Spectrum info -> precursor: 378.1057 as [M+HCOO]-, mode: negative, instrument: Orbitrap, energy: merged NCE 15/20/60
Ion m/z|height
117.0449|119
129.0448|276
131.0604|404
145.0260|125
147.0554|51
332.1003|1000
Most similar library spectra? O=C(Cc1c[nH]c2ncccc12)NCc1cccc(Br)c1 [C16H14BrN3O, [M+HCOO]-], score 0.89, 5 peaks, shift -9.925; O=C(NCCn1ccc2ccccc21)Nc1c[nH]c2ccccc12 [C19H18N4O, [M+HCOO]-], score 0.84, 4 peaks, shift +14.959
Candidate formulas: C11H24FNO5S2 (-1.5 ppm), C11H16FN5O6 (-2.9 ppm), C10H22F2N3O3PS (-3.8 ppm), C17H14F3N3O (-4.2 ppm), C9H24ClN5O2S2 (+4.5 ppm); 34 CHNOPSFCl formulas within 5 ppm
Chemical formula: C17H14F3N3O
MS2 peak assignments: 332.1003 C17H13F3N3O-, 145.0260 C7H4F3-, 131.0604 C8H7N2-, 129.0448 C8H5N2-, 117.0449 C7H5N2-
Inferred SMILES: O=C(Cc1c[nH]c2ncccc12)NCc1ccc(C(F)(F)F)cc1
Compound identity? 2-{1H-PYRROLO[2,3-B]PYRIDIN-3-YL}-N-{[4-(TRIFLUOROMETHYL)PHENYL]METHYL}ACETAMIDE
